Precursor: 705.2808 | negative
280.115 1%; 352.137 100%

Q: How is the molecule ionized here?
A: [2M-H]-
Q: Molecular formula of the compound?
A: C18H21F2NO4
Q: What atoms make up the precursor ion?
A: C36H41F4N2O8-
Q: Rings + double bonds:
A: 8
Q: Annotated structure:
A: O=C(O)CCN(C(=O)C1CC1c1ccc(F)c(F)c1)C1CCOCC1
Q: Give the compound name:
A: 3-{1-[2-(3,4-difluorophenyl)cyclopropyl]-N-(oxan-4-yl)formamido}propanoic acid
Q: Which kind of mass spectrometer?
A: Bruker timsTOF Pro 2
Q: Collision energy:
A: 20 eV
Q: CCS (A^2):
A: 261.2
